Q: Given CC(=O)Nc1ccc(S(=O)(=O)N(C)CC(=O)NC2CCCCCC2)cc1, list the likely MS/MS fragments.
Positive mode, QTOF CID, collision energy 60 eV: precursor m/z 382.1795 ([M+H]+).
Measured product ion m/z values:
1) 77.039: 31
2) 79.055: 25
3) 80.050: 45
4) 92.050: 262
5) 93.034: 302
6) 106.066: 69
7) 108.045: 578
8) 134.061: 1000
9) 156.012: 51
10) 198.022: 52
Ion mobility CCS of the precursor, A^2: 200.5
